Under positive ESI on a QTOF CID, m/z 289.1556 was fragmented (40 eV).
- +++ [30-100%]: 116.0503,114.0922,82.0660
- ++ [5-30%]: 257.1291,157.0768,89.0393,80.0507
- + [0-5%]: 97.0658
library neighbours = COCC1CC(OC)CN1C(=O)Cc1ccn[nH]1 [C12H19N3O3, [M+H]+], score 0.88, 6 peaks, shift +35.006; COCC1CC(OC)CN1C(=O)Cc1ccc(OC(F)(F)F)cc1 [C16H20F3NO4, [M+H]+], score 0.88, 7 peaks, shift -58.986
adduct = [M+H]+
candidate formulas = C16H20N2O3 (+3.2 ppm), C12H24F3O2P (+6.0 ppm), C16H23ClF2 (+9.3 ppm); 21 CHNOPSFCl formulas within 10 ppm
formula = C16H20N2O3
smiles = COCC1CC(OC)CN1C(=O)Cc1ccc(C#N)cc1
